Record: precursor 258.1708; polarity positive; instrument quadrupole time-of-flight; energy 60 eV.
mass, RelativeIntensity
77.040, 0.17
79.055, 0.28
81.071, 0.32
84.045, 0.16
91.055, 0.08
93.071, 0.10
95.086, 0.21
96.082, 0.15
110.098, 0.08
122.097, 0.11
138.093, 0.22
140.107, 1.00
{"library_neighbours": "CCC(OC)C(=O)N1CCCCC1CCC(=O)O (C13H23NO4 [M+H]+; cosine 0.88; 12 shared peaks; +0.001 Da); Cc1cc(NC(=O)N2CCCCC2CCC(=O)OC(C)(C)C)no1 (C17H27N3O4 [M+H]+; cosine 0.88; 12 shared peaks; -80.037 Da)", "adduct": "[M+H]+", "candidate_formulas": "C14H19N5 (-2.0 ppm), C13H23NO4 (+3.2 ppm), C11H20FN5O (-6.5 ppm), C14H24FNS (+8.5 ppm), C13H24ClN3 (-9.1 ppm)", "formula": "C13H23NO4", "fragments": "140.107 C8H14NO+; 138.093 C8H12NO+; 96.082 C6H10N+; 95.086 C7H11+; 84.045 C4H6NO+; 81.071 C6H9+; 79.055 C6H7+; 77.040 C6H5+", "name": "3-[1-(3-methoxybutanoyl)piperidin-2-yl]propanoic acid", "smiles": "COC(C)CC(=O)N1CCCCC1CCC(=O)O"}
